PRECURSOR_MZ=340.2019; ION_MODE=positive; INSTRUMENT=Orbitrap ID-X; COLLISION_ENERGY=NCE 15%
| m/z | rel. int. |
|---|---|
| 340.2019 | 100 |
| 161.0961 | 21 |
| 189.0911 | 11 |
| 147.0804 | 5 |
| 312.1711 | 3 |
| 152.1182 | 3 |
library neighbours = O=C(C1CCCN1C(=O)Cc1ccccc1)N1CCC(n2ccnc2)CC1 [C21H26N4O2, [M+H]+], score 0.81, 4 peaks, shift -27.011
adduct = [M+H]+
neutral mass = 339.1947
formula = C20H25N3O2
fragments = 312.1711 C18H22N3O2+, 189.0911 C12H13O2+, 161.0961 C11H13O+, 152.1182 C8H14N3+, 147.0804 C10H11O+
smiles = COc1ccc(C2(C(=O)N3CCC(c4cnn(C)c4)C3)CCC2)cc1
